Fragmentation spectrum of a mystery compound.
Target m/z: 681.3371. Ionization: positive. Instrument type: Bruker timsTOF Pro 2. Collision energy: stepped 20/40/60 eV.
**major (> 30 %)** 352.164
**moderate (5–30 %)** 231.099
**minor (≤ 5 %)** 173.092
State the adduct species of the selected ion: [2M+Na]+. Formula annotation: C18H23N3O3. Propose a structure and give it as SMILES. COC(=O)C1CCc2nnc(COc3cc(C)ccc3C)n2CC1.
